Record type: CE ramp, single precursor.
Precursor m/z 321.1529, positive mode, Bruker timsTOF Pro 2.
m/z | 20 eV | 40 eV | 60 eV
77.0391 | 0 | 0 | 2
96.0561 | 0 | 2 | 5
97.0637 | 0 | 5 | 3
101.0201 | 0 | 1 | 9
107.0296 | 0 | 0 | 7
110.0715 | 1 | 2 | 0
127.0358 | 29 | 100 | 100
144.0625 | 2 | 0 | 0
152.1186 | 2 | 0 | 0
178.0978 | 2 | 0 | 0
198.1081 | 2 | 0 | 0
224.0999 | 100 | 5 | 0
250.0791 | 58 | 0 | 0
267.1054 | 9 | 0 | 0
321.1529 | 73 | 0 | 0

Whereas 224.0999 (C11H12F2N3+) is the most intense fragment under gentle conditions, 127.0358 (C7H5F2+) prevails under harsh ones.
Adduct: [M+H]+
Fragments: 250.0791 C12H10F2N3O+, 224.0999 C11H12F2N3+, 127.0358 C7H5F2+
Formula: C16H18F2N4O
Smiles: Cc1cnn(Cc2cc(F)ccc2F)c1NC(=O)NCC1CC1
